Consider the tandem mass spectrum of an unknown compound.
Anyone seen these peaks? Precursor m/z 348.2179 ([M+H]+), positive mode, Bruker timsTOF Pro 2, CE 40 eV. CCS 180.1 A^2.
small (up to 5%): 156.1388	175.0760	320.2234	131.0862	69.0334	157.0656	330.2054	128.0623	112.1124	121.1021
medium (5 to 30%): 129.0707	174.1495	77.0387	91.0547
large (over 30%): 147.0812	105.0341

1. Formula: C20H29NO4
2. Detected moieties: amide; alcohol; benzene ring; piperidine
3. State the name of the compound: 2-[4-(2-hydroxyethyl)-1-(2-phenyloxolane-2-carbonyl)piperidin-4-yl]ethan-1-ol
4. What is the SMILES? O=C(N1CCC(CCO)(CCO)CC1)C1(c2ccccc2)CCCO1
